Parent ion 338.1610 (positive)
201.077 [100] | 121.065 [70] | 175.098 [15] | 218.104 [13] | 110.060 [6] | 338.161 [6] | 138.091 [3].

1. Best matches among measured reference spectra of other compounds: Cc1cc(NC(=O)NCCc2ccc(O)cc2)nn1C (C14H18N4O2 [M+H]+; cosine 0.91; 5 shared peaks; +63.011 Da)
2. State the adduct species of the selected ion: [M+H]+
3. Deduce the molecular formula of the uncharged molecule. C18H19N5O2
4. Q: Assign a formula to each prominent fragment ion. 218.104 C10H12N5O+, 201.077 C10H9N4O+, 175.098 C9H11N4+, 121.065 C8H9O+
5. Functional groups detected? phenol; urea; benzene ring; pyridine; pyrazole
6. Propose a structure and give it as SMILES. O=C(NCCc1ccc(O)cc1)Nc1ccn(Cc2ccccn2)n1
7. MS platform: Orbitrap ID-X
8. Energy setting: 30% (normalized)
